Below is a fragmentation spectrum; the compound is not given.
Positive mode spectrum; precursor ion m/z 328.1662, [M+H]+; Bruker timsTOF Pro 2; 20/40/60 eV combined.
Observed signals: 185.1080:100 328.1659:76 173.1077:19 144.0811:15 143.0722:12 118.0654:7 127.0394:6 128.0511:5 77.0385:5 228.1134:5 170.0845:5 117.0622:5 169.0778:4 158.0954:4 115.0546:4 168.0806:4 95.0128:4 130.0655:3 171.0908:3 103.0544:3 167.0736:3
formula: C18H21N3O3
name: methyl 1-{[(3,5-dimethyl-1-phenyl-1H-pyrazol-4-yl)methyl]carbamoyl}cyclopropane-1-carboxylate
smiles: COC(=O)C1(C(=O)NCc2c(C)nn(-c3ccccc3)c2C)CC1
